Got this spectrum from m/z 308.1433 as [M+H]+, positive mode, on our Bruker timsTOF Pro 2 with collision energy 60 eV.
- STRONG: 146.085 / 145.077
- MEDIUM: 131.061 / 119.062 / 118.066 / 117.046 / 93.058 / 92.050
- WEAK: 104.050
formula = C15H21N3O2S
fragments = 146.085 C9H10N2+; 145.077 C9H9N2+; 131.061 C8H7N2+; 117.046 C7H5N2+
rdbe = 7
name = N-tert-butyl-2-({5-methylimidazo[1,2-a]pyridin-2-yl}methanesulfinyl)acetamide
smiles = Cc1cccc2nc(CS(=O)CC(=O)NC(C)(C)C)cn12
